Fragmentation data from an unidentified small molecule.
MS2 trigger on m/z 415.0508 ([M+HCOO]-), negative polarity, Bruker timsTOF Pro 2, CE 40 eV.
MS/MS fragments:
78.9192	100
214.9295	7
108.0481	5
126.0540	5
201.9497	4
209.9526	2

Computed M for [M+HCOO]-: 415.0508 - 44.9982 = 370.0526
The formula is C15H19BrN2O4 (-0.6 ppm, RDBE 7).
Fragments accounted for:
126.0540 C6H8NO2-, loss of C10H12BrNO4
78.9192 Br-, loss of C16H20N2O6; bromide
Solution: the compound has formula C15H19BrN2O4 and SMILES CNC(=O)CC1CN(C(=O)c2c(Br)cccc2OC)CC1O.
